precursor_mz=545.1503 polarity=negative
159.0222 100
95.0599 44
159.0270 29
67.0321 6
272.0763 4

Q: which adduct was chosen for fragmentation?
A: [2M-H]-
Q: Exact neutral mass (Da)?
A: 273.0783
Q: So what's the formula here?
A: C10H15N3O4S
Q: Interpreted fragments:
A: 159.0222 C5H7N2O2S-, 95.0599 C5H7N2-
Q: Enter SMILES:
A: C1CC(C(=O)O)N(S(=O)(=O)c2cnn(CC)c2)C1
Q: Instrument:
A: Bruker timsTOF Pro 2
Q: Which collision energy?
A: 60 eV
Q: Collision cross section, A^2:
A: 213.4
